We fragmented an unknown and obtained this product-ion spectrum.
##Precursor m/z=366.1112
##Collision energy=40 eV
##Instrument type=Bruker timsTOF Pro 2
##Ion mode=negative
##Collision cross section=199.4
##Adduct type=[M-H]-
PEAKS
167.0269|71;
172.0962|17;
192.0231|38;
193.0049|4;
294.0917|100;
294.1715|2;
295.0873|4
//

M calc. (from [M-H]-): 366.1112 + 1.0073 = 367.1185 Da
103 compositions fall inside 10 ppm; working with C18H22ClNO5 (-0.5 ppm; RDBE 8).
Top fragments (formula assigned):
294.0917 C15H17ClNO3-, loss of C3H4O2
193.0049 C10H6ClO2-, loss of C8H15NO3
192.0231 C10H7ClNO-, loss of C8H14O4
172.0962 C8H14NO3-, loss of C10H7ClO2
167.0269 C9H8ClO-, loss of C9H13NO4
Fragment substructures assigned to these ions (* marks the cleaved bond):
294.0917 *N(C(=O)C1COc2ccc(Cl)cc2C1)C1CCOCC1
193.0049 *C(=O)C1COc2ccc(Cl)cc2C1
172.0962 *N(CCC(=O)O)C1CCOCC1
167.0269 *C1COc2ccc(Cl)cc2C1
Which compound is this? 3-[1-(6-chloro-3,4-dihydro-2H-1-benzopyran-3-yl)-N-(oxan-4-yl)formamido]propanoic acid, C18H22ClNO5, SMILES c12cc(Cl)ccc1OCC(C(=O)N(CCC(=O)O)C1CCOCC1)C2.
